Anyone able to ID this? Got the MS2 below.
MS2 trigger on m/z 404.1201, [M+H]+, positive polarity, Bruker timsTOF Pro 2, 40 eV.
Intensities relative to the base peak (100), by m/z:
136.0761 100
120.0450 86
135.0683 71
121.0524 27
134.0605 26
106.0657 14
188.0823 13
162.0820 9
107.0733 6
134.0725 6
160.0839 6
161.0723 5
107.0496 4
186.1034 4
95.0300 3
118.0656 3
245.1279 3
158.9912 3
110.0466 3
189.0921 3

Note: [M+H]+ assumed; M = 404.1201 - 1.0073 = 403.1128 Da.
162 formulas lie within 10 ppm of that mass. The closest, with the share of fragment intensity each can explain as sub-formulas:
C15H19F2N5O4S +0.6 ppm, 100%
C16H23FN3O4PS -0.7 ppm, 100%
C14H17F3N7O2P -1.3 ppm, 100%
C18H18FN5O3S +3.4 ppm, 100%
On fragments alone C18H18FN5O3S and C15H19F2N5O4S are a draw. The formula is C18H18FN5O3S (+3.4 ppm, RDBE 12).
How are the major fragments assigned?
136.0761 C8H10NO+, loss of C10H9FN4O2S
134.0605 C8H8NO+, loss of C10H11FN4O2S
107.0496 C7H7O+, loss of C11H12FN5O2S
106.0657 C7H8N+, loss of C11H11FN4O3S
95.0300 C6H4F+, loss of C12H15N5O3S
Fragment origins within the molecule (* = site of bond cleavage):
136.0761 *CN(*)c1ccccc1OC
134.0605 *CN(*)c1ccccc1OC
107.0496 *c1ccccc1OC
95.0300 *c1ccc(F)cc1
On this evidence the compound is N-[(1-cyclopropyl-1H-1,2,3,4-tetrazol-5-yl)methyl]-4-fluoro-N-(2-methoxyphenyl)benzene-1-sulfonamide (C18H18FN5O3S), SMILES COc1ccccc1N(Cc1nnnn1C1CC1)S(=O)(=O)c1ccc(F)cc1.
